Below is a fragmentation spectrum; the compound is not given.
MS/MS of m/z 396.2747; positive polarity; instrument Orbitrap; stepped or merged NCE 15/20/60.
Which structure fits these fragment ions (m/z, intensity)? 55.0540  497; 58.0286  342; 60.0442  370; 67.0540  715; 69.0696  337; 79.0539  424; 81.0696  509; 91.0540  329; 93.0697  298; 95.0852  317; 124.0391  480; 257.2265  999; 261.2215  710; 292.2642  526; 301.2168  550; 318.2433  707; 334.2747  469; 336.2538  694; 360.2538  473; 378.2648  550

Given [M+H-2H2O]+, one obtains M = 396.2747 + 35.0139 = 431.2886 Da.
17 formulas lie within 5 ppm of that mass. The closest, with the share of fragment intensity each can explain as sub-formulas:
C22H41NO7 +0.6 ppm, 90%
C14H39FN9O3P -2.8 ppm, 71%
C15H38FN7O6 +4.2 ppm, 71%
The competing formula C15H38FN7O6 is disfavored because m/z 378.2648, explained by C22H41NO7 as C22H36NO4+, is not a subformula ion of it.
Formula C22H41NO7 matches the most product ion signal (+0.6 ppm, 3 rings plus double bonds).
With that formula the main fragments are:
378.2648 C22H36NO4+, loss of water (H2O)
336.2538 C20H34NO3+, loss of C2H4O2
261.2215 C18H29O+, loss of C4H9NO4
124.0391 C6H6NO2+, loss of C16H32O3
81.0696 C6H9+, loss of C16H29NO5
67.0540 C5H7+, loss of C17H31NO5
55.0540 C4H7+, loss of C18H31NO5
Possible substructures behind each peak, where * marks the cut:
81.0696 *C=CCCCC*
67.0540 *C=CCCC*
55.0540 *CCCC
Which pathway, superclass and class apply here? Fatty acids > Sphingolipids > Sphingoid bases
Our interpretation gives Sphingofungin D (C22H41NO7): CCCCCCC(O)CCCCCCC=CC(O)C(O)C(O)C(NC(C)=O)C(=O)O
